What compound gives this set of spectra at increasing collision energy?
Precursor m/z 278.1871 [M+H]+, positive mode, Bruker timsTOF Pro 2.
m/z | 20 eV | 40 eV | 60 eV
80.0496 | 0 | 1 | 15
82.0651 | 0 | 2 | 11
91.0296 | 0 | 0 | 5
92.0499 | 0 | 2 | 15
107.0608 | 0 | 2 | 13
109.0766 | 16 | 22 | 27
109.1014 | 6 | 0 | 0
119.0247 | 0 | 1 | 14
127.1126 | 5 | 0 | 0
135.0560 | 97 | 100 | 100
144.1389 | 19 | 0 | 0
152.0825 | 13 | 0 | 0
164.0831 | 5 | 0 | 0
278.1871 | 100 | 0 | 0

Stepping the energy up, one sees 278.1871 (C15H24N3O2+) lose its lead to 135.0560 (C7H7N2O+).
Peak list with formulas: 152.0825 C7H10N3O+; 144.1389 C8H18NO+; 135.0560 C7H7N2O+; 119.0247 C6H3N2O+; 109.0766 C6H9N2+; 107.0608 C6H7N2+; 92.0499 C6H6N+; 82.0651 C5H8N+. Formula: C15H23N3O2. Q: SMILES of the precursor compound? Cc1cncc(NC(=O)NCC2CCOC2C(C)C)c1.
